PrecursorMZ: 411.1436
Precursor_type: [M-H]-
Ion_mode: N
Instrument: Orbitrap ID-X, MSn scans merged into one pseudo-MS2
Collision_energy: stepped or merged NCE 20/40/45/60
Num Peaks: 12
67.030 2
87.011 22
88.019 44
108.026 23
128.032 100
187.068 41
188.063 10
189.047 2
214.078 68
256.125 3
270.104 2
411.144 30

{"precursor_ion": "C22H18F3N4O-", "fragments": "214.078 C12H9FN3-; 187.068 C11H8FN2-; 128.032 C6H4F2N-; 108.026 C6H3FN-; 88.019 C6H2N-", "formula": "C22H19F3N4O", "rdbe": "14", "smiles": "O=C(Nc1cc(F)cc(F)c1)C1CCCN(c2ccnc(-c3ccc(F)cc3)n2)C1", "name": "N-(3,5-difluorophenyl)-1-[2-(4-fluorophenyl)pyrimidin-4-yl]piperidine-3-carboxamide"}
